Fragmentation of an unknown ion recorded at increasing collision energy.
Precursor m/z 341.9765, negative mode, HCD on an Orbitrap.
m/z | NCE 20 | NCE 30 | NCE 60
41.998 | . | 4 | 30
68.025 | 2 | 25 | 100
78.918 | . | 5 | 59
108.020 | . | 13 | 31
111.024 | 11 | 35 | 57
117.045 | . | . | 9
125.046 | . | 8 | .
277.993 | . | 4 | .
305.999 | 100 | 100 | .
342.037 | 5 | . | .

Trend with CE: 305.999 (C11H9BrN5O-) dominant early, 68.025 (C2H2N3-) dominant late.
Give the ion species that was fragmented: [M+Cl]-. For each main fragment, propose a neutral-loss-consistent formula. 305.999 C11H9BrN5O-; 68.025 C2H2N3-; 41.998 CNO-. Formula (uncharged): C11H10BrN5O. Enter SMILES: c1cc(Br)cc(C=NNC(=O)Cn2cncn2)c1.
